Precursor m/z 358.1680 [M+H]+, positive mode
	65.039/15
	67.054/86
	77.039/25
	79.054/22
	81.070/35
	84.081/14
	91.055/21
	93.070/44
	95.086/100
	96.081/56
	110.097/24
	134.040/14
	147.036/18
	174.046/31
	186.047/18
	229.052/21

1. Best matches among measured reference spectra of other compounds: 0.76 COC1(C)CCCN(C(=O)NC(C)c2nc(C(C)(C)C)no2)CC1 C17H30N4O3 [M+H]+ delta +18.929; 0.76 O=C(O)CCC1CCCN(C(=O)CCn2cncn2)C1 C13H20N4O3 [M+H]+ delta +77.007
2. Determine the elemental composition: C18H20FN5O2
3. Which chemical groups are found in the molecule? alcohol; nitrile; urea; benzene ring; piperidine; pyrazole; aryl fluoride
4. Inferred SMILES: N#Cc1c(F)cccc1-n1ccc(NC(=O)N2CCC(CCO)CC2)n1
5. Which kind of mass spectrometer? Bruker timsTOF Pro 2
6. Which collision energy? 60 eV
7. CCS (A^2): 189.1
